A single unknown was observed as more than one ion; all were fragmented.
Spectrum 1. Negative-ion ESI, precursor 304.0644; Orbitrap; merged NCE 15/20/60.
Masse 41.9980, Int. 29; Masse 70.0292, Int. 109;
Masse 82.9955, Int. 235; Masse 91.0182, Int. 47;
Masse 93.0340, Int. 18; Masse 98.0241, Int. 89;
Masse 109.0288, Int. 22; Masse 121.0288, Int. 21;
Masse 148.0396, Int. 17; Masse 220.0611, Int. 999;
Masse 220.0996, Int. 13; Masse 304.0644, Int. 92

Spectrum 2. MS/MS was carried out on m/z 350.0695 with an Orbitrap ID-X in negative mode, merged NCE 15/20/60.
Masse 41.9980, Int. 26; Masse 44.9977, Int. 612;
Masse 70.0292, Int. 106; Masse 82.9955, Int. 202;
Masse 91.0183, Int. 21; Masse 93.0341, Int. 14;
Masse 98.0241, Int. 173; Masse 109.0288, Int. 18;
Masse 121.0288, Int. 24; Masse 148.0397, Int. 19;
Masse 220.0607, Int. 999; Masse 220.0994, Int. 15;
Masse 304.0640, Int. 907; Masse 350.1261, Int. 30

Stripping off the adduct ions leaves 305.0717 from 304.0644 as [M-H]-; 305.0713 from 350.0695 as [M+HCOO]-.
Molecular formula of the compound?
C15H15NO4S
Main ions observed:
from the [M+HCOO]- precursor, 304.0640 C15H14NO4S-; 220.0607 C11H10NO4-; 98.0241 C4H4NO2-; 82.9955 C4H3S-; 44.9977 CHO2-
Structure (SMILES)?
CC(O)(CNC(=O)c1ccc2c(c1)OCO2)c1cccs1
